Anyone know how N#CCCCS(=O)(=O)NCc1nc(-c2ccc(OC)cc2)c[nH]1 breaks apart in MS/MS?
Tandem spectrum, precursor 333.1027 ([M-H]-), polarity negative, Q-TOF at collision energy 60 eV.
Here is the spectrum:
79.980 100 H2NO2S-
93.995 78 CH4NO2S-
78.972 57 HNO2S-
147.022 10 C4H7N2O2S-
95.992 3
63.962 2 O2S-
CCS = 199.5
